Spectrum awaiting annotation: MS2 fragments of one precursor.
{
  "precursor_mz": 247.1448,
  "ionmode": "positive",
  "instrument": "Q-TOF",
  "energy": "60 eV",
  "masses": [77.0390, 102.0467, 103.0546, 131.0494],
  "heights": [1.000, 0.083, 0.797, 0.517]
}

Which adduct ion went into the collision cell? [M+H]+. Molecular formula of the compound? C14H18N2O2. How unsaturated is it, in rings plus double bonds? 7. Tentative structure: CNC(=O)CC(C)NCc1coc2ccccc12.
